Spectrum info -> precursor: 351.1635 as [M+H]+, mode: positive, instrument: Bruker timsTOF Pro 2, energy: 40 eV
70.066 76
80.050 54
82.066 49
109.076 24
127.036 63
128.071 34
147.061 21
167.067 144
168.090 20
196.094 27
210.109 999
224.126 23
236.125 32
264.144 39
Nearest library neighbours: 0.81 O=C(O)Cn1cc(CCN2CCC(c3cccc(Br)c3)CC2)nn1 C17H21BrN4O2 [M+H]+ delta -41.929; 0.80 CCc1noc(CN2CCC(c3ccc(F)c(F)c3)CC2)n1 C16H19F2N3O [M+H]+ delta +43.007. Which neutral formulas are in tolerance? C19H24ClFN2O (+0.3 ppm), C21H28Cl2 (-1.7 ppm), C17H20F2N4O2 (+2.3 ppm), C14H27ClN4O2S (+5.4 ppm), C15H19F5N4 (+9.2 ppm); 60 CHNOPSFCl formulas within 10 ppm. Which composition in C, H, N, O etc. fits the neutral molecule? C17H20F2N4O2. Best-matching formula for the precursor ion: C17H21F2N4O2+. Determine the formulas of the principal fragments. 210.109 C12H14F2N+; 167.067 C10H9F2+; 127.036 C7H5F2+; 82.066 C5H8N+; 70.066 C4H8N+. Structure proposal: O=C(O)Cn1cc(CCN2CCC(c3cccc(F)c3F)CC2)nn1.
